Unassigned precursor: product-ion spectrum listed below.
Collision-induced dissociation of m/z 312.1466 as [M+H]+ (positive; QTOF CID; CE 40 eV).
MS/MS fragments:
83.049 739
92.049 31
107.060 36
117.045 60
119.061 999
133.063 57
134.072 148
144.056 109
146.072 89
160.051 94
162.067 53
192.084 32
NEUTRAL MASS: 311.1382
PRECURSOR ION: C16H18N5O2+
FRAGMENTS: 162.067 C8H8N3O+; 160.051 C8H6N3O+; 146.072 C8H8N3+; 144.056 C8H6N3+; 134.072 C7H8N3+; 119.061 C7H7N2+; 117.045 C7H5N2+; 83.049 C5H7O+
FORMULA: C16H17N5O2
RDBE: 11
GROUPS: pyridine; pyrazole
SMILES: Cc1ncccc1-c1noc(C2OCCC2Cn2cccn2)n1
